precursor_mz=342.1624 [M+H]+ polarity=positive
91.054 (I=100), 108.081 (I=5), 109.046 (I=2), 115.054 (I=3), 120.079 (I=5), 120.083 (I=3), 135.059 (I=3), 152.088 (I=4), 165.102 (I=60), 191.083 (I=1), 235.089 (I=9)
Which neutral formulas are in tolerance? C14H23F4N3S (+0.7 ppm), C13H22F3N3O4 (-3.3 ppm), C19H20FN3O2 (+3.4 ppm), C16H24FN3O2S (-6.5 ppm), C10H24ClN7O4 (-7.9 ppm); 44 CHNOPSFCl formulas within 10 ppm. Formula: C19H20FN3O2. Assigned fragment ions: 235.089 C12H12FN2O2+, 165.102 C9H13N2O+, 91.054 C7H7+. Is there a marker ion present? 91.054 = benzyl/tropylium. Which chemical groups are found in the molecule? amide; urea; benzene ring; aryl fluoride. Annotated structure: O=C(CNC(=O)NC1CC1c1cccc(F)c1)NCc1ccccc1. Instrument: Bruker timsTOF Pro 2. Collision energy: stepped 20/40/60 eV. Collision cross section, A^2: 252.0.
